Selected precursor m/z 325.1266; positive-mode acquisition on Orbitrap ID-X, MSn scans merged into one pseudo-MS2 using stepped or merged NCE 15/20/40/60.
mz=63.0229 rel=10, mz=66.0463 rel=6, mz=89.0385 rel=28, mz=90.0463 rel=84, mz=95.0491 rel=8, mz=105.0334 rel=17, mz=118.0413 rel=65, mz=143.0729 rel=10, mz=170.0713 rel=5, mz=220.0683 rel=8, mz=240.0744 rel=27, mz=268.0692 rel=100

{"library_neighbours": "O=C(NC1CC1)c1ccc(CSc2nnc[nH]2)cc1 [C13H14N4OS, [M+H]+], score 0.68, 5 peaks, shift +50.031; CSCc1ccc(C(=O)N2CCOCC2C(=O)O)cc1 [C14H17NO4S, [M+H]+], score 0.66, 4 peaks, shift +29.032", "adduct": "[M+H]+", "neutral_mass": "324.1198", "formula": "C15H15F3N4O", "smiles": "Nc1cn(Cc2ccc(C(=O)NC3CC3)cc2)nc1C(F)(F)F"}
